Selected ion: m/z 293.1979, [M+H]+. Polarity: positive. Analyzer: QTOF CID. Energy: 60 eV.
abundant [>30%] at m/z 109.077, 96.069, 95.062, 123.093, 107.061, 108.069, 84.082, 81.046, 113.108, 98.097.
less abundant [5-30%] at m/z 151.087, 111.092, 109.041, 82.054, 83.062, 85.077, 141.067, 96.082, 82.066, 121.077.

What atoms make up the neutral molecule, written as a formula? C15H24N4O2
Putative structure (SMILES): CCC1C(=O)NCCCN1C(=O)Cn1ccnc1C(C)C
What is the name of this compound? (3S)-3-ethyl-4-{2-[2-(propan-2-yl)-1H-imidazol-1-yl]acetyl}-1,4-diazepan-2-one
